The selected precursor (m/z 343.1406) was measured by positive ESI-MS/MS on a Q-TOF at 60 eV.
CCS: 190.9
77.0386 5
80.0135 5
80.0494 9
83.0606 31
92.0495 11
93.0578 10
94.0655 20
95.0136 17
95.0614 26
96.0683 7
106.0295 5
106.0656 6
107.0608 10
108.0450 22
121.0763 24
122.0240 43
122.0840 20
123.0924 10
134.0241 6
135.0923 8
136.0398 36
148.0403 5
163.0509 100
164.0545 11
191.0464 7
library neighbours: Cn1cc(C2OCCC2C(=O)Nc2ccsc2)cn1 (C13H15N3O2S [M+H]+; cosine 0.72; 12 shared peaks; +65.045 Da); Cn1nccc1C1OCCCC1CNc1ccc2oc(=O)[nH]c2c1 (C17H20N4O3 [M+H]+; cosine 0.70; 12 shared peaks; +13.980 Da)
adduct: [M+H]+
candidate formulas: C17H18N4O4 (+1.5 ppm), C16H22O8 (+5.4 ppm), C9H23ClN8O2S (-5.8 ppm), C10H23N4O7P (+8.4 ppm); 66 CHNOPSFCl formulas within 10 ppm
formula: C17H18N4O4
precursor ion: C17H19N4O4+
fragments: 163.0509 C8H7N2O2+; 136.0398 C7H6NO2+; 122.0840 C7H10N2+; 121.0763 C7H9N2+; 108.0450 C6H6NO+; 95.0614 C5H7N2+; 95.0136 C5H3O2+; 83.0606 C4H7N2+
groups: amide; benzene ring; pyrazole
smiles: Cn1nccc1C1OCCC1C(=O)Nc1ccc2oc(=O)n(C)c2c1
